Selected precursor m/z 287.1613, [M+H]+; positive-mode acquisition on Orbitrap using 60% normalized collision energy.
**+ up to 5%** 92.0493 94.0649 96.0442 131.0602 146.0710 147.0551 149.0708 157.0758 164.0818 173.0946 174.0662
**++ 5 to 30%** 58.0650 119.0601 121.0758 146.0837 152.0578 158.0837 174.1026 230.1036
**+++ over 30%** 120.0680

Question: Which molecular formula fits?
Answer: C14H18N6O
Question: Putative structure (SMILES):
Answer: CN1CCN(c2cc(C(=O)Nc3cn[nH]c3)ccn2)CC1
